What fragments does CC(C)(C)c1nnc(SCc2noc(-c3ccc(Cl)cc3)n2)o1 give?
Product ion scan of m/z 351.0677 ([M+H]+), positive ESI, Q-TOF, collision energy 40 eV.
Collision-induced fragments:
strong (>30%): 138.9950 138.0110 169.9834
medium (5-30%): 111.0001 [C6H4Cl+] 137.0032 163.0184 125.0715 [C6H9N2O+]
weak (<5%): 224.9885 [C9H6ClN2OS+] 154.9718 159.0590 [C6H11N2OS+] 193.0174 [C7H5N4OS+] 194.0246 127.0871 [C6H11N2O+]
